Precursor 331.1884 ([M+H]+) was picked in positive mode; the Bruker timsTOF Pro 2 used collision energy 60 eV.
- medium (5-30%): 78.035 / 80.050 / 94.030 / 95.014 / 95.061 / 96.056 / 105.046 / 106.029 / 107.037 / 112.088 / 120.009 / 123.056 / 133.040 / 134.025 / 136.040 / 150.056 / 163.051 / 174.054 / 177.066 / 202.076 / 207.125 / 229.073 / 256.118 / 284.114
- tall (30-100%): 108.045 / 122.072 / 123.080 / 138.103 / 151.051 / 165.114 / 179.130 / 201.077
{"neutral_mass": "330.1804", "formula": "C16H22N6O2", "fragments": "179.130 C9H15N4+, 151.051 C7H7N2O2+, 138.103 C7H12N3+, 122.072 C6H8N3+, 108.045 C6H6NO+", "groups": "amide", "smiles": "CC(C)c1nnc2n1CCN(C(=O)c1cc(C(N)=O)cn1C)C2C"}
